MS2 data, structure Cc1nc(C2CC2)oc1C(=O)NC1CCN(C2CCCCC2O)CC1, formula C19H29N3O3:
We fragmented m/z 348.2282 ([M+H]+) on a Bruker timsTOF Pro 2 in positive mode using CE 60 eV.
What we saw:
65.0387 0.025 C5H5+ / 67.0547 0.064 C5H7+ / 77.0390 0.161 C6H5+ / 79.0546 0.568 C6H7+ / 81.0703 1.000 C6H9+ / 82.0655 0.105 C5H8N+ / 84.0811 0.632 C5H10N+ / 91.0548 0.029 C7H7+ / 93.0699 0.087 C7H9+ / 94.0656 0.733 C6H8N+ / 96.0813 0.021 C6H10N+ / 110.0967 0.087 C7H12N+ / 122.0606 0.948 C7H8NO+ / 124.0761 0.086 C7H10NO+ / 150.0557 0.535 C8H8NO2+ / 167.0820 0.109 C8H11N2O2+ / 182.1547 0.105 C11H20NO+ / 219.1139 0.046 C12H15N2O2+
Ion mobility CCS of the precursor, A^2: 191.1
